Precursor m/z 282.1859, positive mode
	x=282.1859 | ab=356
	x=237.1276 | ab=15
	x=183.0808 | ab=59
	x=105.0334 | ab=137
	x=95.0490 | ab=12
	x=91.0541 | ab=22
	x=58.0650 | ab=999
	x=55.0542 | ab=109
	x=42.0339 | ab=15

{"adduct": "[M+H]+", "formula": "C19H23NO", "fragments": "105.0334 C7H5O+; 58.0650 C3H8N+; 55.0542 C4H7+", "smiles": "CN(C)CC1CCOC1(c1ccccc1)c1ccccc1", "name": "Blarcamesine", "instrument": "Orbitrap ID-X", "collision_energy": "stepped or merged NCE 20/30/60"}
